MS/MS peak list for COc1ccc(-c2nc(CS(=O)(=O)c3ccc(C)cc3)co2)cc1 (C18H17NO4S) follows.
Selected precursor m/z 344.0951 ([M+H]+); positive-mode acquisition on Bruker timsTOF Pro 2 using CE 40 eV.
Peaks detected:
133.0654 <1.00>
160.0762 <0.13> C10H10NO+
118.0418 <0.09>
189.0792 <0.07> C11H11NO2+
188.0715 <0.04> C11H10NO2+
103.0549 <0.02>
105.0705 <0.02>
CCS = 179.6
